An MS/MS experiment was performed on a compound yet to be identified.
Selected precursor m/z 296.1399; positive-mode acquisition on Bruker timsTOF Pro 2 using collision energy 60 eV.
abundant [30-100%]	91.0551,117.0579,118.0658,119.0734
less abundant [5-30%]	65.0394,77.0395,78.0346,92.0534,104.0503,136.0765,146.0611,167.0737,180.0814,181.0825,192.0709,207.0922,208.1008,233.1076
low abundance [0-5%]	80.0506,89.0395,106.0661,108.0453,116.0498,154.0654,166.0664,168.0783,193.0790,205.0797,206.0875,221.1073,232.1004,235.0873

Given [M+H]+, one obtains M = 296.1399 - 1.0073 = 295.1326 Da.
Within 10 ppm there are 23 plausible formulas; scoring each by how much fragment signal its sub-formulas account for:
C17H17N3O2 +1.9 ppm, 94%
C14H18FN3O3 -2.0 ppm, 89%
C15H22NO3P -3.7 ppm, 91%
C16H22ClNO2 -4.3 ppm, 91%
C10H14FN9O +7.1 ppm, 92%
Parsimony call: C17H17N3O2 (+1.9 ppm, RDBE 11) beats C10H14FN9O, which covers the fragments equally but needs more heteroatom kinds.
Interpretation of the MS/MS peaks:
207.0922 C14H11N2+, loss of C3H7NO2
146.0611 C9H8NO+, loss of C8H10N2O
119.0734 C8H9N+, loss of C9H9N2O2
118.0658 C8H8N+, loss of C9H10N2O2
117.0579 C8H7N+, loss of C9H11N2O2
104.0503 C7H6N+, loss of C10H12N2O2
91.0551 C7H7+, loss of C10H11N3O2
78.0346 C5H4N+, loss of C12H14N2O2
77.0395 C6H5+, loss of C11H13N3O2; phenyl
Annotation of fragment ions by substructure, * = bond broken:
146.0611 *C(=O)c1ccnc(C2CC2)c1
119.0734 *c1ccnc(C2CC2)c1
118.0658 *c1ccnc(C2CC2)c1
117.0579 *c1ccnc(C2CC2)c1
The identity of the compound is C1CC1c1cc(C(=O)Nc2cc(C(N)=O)ccc2C)ccn1, formula C17H17N3O2.
